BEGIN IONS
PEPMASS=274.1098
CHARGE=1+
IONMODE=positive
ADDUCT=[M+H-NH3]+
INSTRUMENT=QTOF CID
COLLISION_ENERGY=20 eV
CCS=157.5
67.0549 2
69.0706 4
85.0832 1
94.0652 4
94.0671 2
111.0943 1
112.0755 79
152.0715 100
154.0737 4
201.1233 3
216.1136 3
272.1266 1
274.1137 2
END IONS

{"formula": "C12H22N2O4S", "smiles": "CC(C)CS(=O)(=O)CC(=O)N1CCCC(C(N)=O)C1", "name": "1-[2-(2-methylpropanesulfonyl)acetyl]piperidine-3-carboxamide"}
